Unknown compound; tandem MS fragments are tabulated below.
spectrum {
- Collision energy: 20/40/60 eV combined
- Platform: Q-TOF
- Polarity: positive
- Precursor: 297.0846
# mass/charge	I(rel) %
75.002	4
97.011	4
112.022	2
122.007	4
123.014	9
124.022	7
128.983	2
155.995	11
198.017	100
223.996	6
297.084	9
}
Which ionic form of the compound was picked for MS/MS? [M+H]+
Anyone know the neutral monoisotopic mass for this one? 296.0766
Assign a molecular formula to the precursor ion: C12H17N4OS2+
Give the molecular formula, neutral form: C12H16N4OS2
Anyone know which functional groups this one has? urea, thiophene
Connectivity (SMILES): CCC(C)NC(=O)Nc1nc(-c2sccc2C)ns1
